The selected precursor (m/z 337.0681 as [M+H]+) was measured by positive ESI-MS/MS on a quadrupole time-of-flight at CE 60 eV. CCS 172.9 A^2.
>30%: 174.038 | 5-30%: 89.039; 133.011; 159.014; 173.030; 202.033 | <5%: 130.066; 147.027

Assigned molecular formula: C15H16N2O3S2. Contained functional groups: amide; sulfone; benzene ring; thiazole. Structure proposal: Cc1nc(-c2cccc(C(=O)NC3CCS(=O)(=O)C3)c2)cs1.
